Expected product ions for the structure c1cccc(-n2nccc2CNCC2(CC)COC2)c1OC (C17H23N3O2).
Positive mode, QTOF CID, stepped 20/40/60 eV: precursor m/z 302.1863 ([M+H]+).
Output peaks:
mzs = [302.1866, 187.0872, 170.0606, 160.0739, 159.0919, 146.0604, 133.0533, 132.0812, 120.0446, 118.0629, 117.0574, 115.0543]
intensities = [9, 100, 4, 7, 10, 5, 4, 4, 4, 4, 7, 5]
ion = ["C17H24N3O2+", "C11H11N2O+", "C11H8NO+", "", "C10H11N2+", "", "", "", "", "", "", ""]
CCS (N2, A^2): 170.2
